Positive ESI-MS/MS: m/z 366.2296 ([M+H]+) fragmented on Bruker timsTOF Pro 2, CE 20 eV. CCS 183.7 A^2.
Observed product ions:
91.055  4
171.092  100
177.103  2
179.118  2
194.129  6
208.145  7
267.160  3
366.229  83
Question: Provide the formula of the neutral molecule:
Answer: C21H27N5O
Question: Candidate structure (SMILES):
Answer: CCn1ccnc1C1OCCCC1NCc1cnn(Cc2ccccc2)c1
